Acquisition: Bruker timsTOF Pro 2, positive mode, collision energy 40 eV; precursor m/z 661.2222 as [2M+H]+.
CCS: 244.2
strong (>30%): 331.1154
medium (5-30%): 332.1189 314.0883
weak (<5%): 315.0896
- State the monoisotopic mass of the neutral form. 330.1072
- Neutral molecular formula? C14H22N2O3S2
- Which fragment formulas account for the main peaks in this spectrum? 314.0883 C14H20NO3S2+
- Title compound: 1-{1-[4-(methanesulfonylmethyl)-5-methylthiophene-2-carbonyl]piperidin-2-yl}methanamine
- Structure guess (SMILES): Cc1sc(C(=O)N2CCCCC2CN)cc1CS(C)(=O)=O
